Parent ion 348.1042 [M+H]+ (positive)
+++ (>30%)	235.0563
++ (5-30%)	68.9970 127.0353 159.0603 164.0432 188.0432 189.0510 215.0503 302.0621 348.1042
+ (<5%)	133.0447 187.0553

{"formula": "C18H15F2NO4", "smiles": "c1(F)cc(F)ccc1C1C(C(=O)OCC)=C(N)Oc2cc(O)ccc21", "instrument": "Orbitrap ID-X, MSn scans merged into one pseudo-MS2", "collision_energy": "merged NCE 20/30/40/60"}
